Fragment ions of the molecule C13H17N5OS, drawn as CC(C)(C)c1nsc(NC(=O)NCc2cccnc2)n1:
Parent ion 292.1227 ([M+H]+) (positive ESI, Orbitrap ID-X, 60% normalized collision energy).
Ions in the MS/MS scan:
56.0129:2 [C2H2NO+] 57.0696:4 [C4H9+] 75.0008:8 93.0570:38 [C6H7N+] 109.0758:3 [C6H9N2+]
116.0526:7 135.0551:100 [C7H7N2O+] 158.0746:6 [C6H12N3S+]
